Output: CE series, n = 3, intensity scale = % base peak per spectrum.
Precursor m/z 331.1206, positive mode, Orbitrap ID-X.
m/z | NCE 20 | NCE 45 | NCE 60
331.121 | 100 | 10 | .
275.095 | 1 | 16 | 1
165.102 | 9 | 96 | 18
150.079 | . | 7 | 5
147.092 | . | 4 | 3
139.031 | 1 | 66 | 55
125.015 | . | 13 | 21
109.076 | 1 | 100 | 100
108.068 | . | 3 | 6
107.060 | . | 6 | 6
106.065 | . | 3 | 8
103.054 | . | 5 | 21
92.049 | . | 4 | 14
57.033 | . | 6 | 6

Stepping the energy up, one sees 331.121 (C18H20ClN2O2+) lose its lead to 109.076 (C6H9N2+).
1. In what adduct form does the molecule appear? [M+H]+
2. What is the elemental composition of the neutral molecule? C18H19ClN2O2
3. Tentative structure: CCC(=O)Nc1ccc(NC(=O)CCc2ccccc2Cl)cc1
